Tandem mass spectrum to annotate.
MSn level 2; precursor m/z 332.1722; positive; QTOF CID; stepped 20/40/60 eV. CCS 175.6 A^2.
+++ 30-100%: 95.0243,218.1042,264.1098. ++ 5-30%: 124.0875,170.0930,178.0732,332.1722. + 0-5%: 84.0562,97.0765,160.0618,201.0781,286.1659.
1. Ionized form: [M+H]+
2. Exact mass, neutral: 331.1644
3. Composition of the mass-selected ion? C16H22N5O3+
4. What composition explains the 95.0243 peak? C4H3N2O+
5. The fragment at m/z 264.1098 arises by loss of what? C5H8
6. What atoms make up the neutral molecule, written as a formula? C16H21N5O3
7. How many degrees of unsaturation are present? 9
8. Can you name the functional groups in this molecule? carboxylic acid, amide, pyrazole
9. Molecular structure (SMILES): CC(C)(C(=O)O)n1cc(NC(=O)c2ccnn2C2CCCC2)cn1
